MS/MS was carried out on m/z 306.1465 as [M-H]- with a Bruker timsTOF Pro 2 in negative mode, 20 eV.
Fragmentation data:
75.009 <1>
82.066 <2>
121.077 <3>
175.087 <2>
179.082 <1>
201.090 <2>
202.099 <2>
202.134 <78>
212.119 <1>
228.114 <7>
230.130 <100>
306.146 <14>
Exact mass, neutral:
307.1532
Best-matching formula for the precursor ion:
C15H20N3O4-
Major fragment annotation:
230.130 C13H16N3O-, 228.114 C13H14N3O-, 202.134 C12H16N3-
Ion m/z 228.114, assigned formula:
C13H14N3O-
The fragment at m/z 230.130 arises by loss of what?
C2H4O3
Molecular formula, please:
C15H21N3O4
What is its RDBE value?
7
Functional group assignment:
carboxylic acid; amide; methoxy; pyrrolidine
Best-matching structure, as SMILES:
CCc1nnc(C)cc1C(=O)N1CCCC1(COC)C(=O)O
